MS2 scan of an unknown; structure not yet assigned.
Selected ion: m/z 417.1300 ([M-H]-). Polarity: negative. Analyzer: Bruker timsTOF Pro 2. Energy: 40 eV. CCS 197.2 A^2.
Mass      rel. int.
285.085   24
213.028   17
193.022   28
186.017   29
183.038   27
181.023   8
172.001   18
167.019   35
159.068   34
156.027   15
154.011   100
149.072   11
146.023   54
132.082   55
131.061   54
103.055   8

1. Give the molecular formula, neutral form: C19H17F3N6O2
2. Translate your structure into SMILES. Cc1ccc(-c2nnn(C(C)C(=O)NCC(=O)Nc3ccc(F)c(F)c3F)n2)cc1
